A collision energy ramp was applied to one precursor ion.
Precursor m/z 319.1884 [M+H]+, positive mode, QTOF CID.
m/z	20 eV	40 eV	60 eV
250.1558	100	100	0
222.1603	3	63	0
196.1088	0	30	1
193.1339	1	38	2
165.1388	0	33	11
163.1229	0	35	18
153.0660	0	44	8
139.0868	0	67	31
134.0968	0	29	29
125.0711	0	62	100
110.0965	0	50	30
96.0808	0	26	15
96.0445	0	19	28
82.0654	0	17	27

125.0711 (C6H9N2O+) becomes the base peak at high energy, while 250.1558 (C13H20N3O2+) holds that role at low energy.
Assign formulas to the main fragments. 250.1558 C13H20N3O2+; 222.1603 C12H20N3O+; 196.1088 C9H14N3O2+; 153.0660 C7H9N2O2+; 125.0711 C6H9N2O+; 110.0965 C7H12N+; 96.0808 C6H10N+; 82.0654 C5H8N+
Formula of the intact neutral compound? C15H22N6O2
Structure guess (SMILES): C(C1CCCCN1Cc1cc(=O)n(C)c(=O)n1C)n1cncn1
